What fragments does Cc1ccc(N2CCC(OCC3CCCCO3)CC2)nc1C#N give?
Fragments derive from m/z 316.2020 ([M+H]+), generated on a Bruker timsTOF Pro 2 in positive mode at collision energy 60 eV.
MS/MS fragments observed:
(90.034 : 20.5) = C6H4N+;(92.050 : 5.8) = C6H6N+;(117.045 : 71.2) = C7H5N2+;(119.061 : 11.0) = C7H7N2+;(135.055 : 3.0);(144.057 : 3.6) = C8H6N3+;(145.076 : 3.8) = C9H9N2+;(146.072 : 100.0) = C8H8N3+;(156.058 : 5.4) = C9H6N3+;(157.065 : 7.1);(158.072 : 8.1) = C9H8N3+;(170.072 : 4.1) = C10H8N3+;(171.079 : 5.0);(172.087 : 22.6) = C10H10N3+;(184.087 : 3.3) = C11H10N3+
Collision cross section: 168.8
